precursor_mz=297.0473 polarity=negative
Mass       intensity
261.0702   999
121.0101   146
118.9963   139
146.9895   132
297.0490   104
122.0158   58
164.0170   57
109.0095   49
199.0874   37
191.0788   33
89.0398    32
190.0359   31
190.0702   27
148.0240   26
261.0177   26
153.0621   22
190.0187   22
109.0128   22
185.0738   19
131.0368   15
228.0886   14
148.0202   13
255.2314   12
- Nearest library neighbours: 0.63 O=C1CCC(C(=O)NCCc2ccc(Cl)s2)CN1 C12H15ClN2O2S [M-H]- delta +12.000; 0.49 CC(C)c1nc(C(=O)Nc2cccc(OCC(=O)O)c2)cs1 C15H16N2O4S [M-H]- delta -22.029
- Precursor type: [M-H]-
- Formula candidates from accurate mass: C13H15ClN2O2S (+1.0 ppm), C9H16FN2O4PS (-2.2 ppm), C18H12ClFO (-5.0 ppm), C7H15Cl2F3N4O (-9.8 ppm); 61 CHNOPSFCl formulas within 10 ppm
- What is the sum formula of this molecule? C13H15ClN2O2S
- Elemental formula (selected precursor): C13H14ClN2O2S-
- Annotated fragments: 261.0702 C13H13N2O2S-, 146.9895 C8H3OS-, 118.9963 C7H3S-
- Which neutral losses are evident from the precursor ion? ClH (hydrogen chloride) to 261.0702
- Output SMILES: NC(=O)C1CCCN1C(=O)C1CC1c1ccc(Cl)s1
- Library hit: (2R)-1-[(1R,2R)-2-(5-chlorothiophen-2-yl)cyclopropanecarbonyl]pyrrolidine-2-carboxamide
- Which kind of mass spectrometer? Bruker timsTOF Pro 2
- CE: 20/40/60 eV combined
- CCS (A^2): 168.4
